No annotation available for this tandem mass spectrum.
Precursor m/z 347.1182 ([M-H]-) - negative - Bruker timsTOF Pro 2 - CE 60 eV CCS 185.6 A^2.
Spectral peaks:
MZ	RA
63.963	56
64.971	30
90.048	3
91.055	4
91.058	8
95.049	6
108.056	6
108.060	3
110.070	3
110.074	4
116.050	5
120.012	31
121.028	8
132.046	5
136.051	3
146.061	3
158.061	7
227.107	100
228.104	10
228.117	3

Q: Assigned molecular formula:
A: C16H20N4O3S
Q: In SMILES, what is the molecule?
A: Cc1cc(NC(=O)c2cc(S(=O)(=O)NC3CC3)ccc2C)n(C)n1
